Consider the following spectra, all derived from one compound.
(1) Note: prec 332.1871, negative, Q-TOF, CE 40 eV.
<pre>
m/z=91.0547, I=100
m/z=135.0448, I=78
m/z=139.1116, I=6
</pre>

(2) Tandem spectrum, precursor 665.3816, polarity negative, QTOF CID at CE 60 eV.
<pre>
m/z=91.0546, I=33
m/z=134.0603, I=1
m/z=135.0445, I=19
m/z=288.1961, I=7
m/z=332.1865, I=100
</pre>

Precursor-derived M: 333.1944 from 332.1871 as [M-H]-; 333.1944 from 665.3816 as [2M-H]-.
1. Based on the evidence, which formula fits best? C19H27NO4
2. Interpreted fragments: from the [M-H]- precursor, 139.1116 C9H15O-, 135.0448 C8H7O2-, 91.0547 C7H7-
3. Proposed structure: CC(C)(C)C1OCCCC1CNC(=O)Cc1cccc(C(=O)O)c1
